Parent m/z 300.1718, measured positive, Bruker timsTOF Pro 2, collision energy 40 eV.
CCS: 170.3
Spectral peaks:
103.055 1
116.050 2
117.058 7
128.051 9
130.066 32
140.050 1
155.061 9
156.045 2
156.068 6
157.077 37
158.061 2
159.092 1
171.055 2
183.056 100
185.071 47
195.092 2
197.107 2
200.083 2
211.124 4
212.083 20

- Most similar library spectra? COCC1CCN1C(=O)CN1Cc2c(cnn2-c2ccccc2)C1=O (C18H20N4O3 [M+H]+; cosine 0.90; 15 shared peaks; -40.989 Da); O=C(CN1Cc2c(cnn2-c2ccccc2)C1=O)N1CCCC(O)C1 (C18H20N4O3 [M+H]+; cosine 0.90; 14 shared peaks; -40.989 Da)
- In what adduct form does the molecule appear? [M+H]+
- Molecular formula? C17H21N3O2
- Peak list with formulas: 185.071 C11H9N2O+; 183.056 C11H7N2O+; 157.077 C10H9N2+
- Give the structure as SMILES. CCC1CCN1C(=O)c1cnn(-c2ccccc2)c1COC
